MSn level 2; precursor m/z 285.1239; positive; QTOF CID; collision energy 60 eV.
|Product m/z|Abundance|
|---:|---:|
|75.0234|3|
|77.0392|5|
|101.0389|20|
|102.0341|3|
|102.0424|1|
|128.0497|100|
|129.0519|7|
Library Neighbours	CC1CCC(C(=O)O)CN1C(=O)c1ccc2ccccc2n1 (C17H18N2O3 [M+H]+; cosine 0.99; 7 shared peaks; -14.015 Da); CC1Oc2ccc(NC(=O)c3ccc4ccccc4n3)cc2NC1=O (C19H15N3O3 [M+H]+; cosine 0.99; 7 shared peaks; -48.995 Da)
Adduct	[M+H]+
Neutral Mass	284.1161
Candidate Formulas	C16H16N2O3 (+1.9 ppm), C10H17N6O2P (+5.5 ppm), C11H22FO5P (-8.0 ppm); 32 CHNOPSFCl formulas within 10 ppm
Formula	C16H16N2O3
Diagnostic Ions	77.0392 = phenyl
Rdbe	10
Smiles	c1cccc2c(C(=O)N3CCC(C(=O)O)CC3)nccc12
